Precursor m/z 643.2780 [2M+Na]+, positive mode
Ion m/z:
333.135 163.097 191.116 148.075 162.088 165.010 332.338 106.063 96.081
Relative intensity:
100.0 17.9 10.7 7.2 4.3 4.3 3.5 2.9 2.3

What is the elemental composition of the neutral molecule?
C16H23ClN2O2
Contained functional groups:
amide, secondary amine, benzene ring, piperidine, aryl chloride
Connectivity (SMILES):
C1CC(NC)CCN1C(=O)C(C)Oc1cc(C)ccc1Cl
MS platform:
Bruker timsTOF Pro 2
Energy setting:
60 eV
CCS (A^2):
254.5
